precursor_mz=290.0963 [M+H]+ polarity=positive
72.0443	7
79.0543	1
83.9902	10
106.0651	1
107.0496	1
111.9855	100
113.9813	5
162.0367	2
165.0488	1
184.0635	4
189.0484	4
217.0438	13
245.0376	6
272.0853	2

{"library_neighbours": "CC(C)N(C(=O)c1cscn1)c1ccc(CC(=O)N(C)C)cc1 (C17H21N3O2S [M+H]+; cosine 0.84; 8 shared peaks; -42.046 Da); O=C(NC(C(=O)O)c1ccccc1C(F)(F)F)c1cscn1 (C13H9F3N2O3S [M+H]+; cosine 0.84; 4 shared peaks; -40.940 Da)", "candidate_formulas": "C10H18ClF2NO4 (-0.8 ppm), C14H15N3O2S (+1.8 ppm), C9H10F3N7O (-3.0 ppm); 40 CHNOPSFCl formulas within 10 ppm", "formula": "C14H15N3O2S", "fragments": "245.0376 C12H9N2O2S+, 217.0438 C11H9N2OS+, 189.0484 C10H9N2S+, 111.9855 C4H2NOS+, 83.9902 C3H2NS+, 72.0443 C3H6NO+", "neutral_losses": "C2H7N (dimethylamine or ethylamine) to 245.0376", "smiles": "Cc1ccc(NC(=O)c2cscn2)cc1C(=O)N(C)C", "instrument": "Bruker timsTOF Pro 2", "collision_energy": "40 eV", "ccs": "168.8"}
